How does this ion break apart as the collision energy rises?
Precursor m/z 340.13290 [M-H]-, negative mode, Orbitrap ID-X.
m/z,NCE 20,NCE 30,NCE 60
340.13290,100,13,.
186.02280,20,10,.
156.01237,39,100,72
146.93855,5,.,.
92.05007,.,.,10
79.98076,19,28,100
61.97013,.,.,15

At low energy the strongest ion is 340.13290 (C15H22N3O4S-), but at high energy 79.98076 (H2NO2S-) outgrows it.
Q: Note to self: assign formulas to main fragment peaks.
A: 186.02280 C7H8NO3S-; 156.01237 C6H6NO2S-; 92.05007 C6H6N-; 79.98076 H2NO2S-; 61.97013 NOS-
Q: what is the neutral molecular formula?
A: C15H23N3O4S
Q: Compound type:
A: Benzenesulfonamides
Q: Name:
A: Levosulpiride
Q: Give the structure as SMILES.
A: CCN1CCCC1CNC(=O)c1cc(S(N)(=O)=O)ccc1OC
